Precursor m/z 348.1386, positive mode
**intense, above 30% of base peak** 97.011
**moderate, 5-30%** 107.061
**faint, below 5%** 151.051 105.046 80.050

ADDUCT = [M+H]+
FORMULA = C17H21N3O3S
FRAGMENTS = 151.051 C7H7N2O2+; 107.061 C6H7N2+; 105.046 C6H5N2+; 97.011 C5H5S+
NAME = 2-(1-tert-butyl-1H-pyrazol-4-yl)-5-oxo-1-[(thiophen-3-yl)methyl]pyrrolidine-3-carboxylic acid
SMILES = CC(C)(C)n1cc(C2C(C(=O)O)CC(=O)N2Cc2ccsc2)cn1
INSTRUMENT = Bruker timsTOF Pro 2
COLLISION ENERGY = 60 eV
